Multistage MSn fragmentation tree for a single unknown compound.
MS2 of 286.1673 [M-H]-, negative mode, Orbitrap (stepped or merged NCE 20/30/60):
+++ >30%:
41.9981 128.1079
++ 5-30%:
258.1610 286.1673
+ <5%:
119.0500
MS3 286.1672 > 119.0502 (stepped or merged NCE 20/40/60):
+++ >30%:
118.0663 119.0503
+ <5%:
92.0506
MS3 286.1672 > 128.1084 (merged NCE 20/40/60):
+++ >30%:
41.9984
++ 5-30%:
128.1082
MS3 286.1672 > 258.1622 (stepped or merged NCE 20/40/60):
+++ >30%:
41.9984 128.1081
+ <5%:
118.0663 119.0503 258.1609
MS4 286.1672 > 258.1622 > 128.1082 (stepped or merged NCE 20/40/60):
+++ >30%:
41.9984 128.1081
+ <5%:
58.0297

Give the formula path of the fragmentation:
C15H20N5O- -(C7H13N5)-> C8H7O-
C15H20N5O- -(C8H6N4)-> C7H14NO-
C15H20N5O- -(N2)-> C15H20N3O- -(C8H6N2)-> C7H14NO-
Question: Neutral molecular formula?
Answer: C15H21N5O
Question: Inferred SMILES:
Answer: CCCC(C)CC(=O)NCc1ccc(-c2nn[nH]n2)cc1
